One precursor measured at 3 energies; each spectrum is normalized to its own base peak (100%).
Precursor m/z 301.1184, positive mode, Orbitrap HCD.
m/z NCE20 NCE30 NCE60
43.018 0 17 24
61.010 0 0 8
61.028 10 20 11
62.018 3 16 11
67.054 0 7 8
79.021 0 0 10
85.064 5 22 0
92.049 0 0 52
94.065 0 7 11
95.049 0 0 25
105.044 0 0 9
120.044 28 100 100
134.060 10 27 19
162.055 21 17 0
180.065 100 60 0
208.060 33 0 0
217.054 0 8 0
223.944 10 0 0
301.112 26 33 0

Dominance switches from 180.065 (C9H10NO3+) to 120.044 (C7H6NO+) across the collision energy range.
Adduct: [M+H]+
Fragments: 208.060 C10H10NO4+; 180.065 C9H10NO3+; 162.055 C9H8NO2+; 134.060 C8H8NO+; 120.044 C7H6NO+; 94.065 C6H8N+; 92.049 C6H6N+; 61.028 C2H5O2+
Formula: C16H16N2O4
Smiles: OC(C(=O)Nc1ccccc1)C(O)C(=O)Nc1ccccc1
